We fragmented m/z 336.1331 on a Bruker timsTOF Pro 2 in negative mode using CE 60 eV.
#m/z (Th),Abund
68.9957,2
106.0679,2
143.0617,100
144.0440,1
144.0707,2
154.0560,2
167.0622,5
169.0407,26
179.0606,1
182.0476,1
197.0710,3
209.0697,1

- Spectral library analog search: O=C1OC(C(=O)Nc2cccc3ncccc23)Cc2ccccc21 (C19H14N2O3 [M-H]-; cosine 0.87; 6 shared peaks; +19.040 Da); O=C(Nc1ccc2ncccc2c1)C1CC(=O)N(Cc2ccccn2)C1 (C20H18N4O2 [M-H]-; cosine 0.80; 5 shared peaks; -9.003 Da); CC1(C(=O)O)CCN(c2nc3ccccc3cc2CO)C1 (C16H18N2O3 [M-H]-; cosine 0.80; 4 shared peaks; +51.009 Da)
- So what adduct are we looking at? [M-H]-
- Best-fit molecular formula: C17H18F3N3O
- Assigned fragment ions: 197.0710 C12H9N2O-; 169.0407 C10H5N2O-; 167.0622 C8H8FN2O-; 143.0617 C9H7N2-
- Detected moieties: amide; tertiary amine; benzene ring; pyridine; piperidine; trifluoromethyl
- Annotated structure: O=C(Nc1cccc2ncccc12)C1CCCN(CC(F)(F)F)C1
